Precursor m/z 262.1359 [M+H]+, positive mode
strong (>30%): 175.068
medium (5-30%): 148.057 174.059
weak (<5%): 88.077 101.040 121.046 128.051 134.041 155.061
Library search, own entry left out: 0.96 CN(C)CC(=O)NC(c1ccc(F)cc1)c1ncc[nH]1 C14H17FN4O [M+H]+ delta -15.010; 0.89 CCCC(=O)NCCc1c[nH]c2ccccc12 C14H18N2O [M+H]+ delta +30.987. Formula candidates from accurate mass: C16H20ClN (+0.8 ppm), C11H17F2N3O2 (-1.0 ppm), C14H16FN3O (+3.4 ppm), C14H19N3S (-5.2 ppm), C8H18F3N3O3 (-5.4 ppm); 12 CHNOPSFCl formulas within 10 ppm. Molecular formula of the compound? C14H16FN3O. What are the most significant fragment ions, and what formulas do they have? 175.068 C10H8FN2+, 174.059 C10H7FN2+, 148.057 C9H7FN+. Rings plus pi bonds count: 8. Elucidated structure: N(C(=O)CCC)C(c1ccc(F)cc1)c1ncc[nH]1. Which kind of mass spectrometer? Bruker timsTOF Pro 2. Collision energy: 40 eV. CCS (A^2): 162.2.
